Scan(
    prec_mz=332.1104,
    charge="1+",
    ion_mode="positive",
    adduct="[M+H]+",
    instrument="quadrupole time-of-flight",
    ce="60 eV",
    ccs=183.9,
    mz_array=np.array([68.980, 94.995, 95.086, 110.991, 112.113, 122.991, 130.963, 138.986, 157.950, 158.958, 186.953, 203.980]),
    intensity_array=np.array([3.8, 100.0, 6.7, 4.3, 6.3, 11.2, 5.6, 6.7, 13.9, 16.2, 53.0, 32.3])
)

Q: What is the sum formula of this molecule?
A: C13H21N3O3S2
Q: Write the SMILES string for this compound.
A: Cc1sc(C(=O)N2CCCC(C)C2CN)cc1S(N)(=O)=O
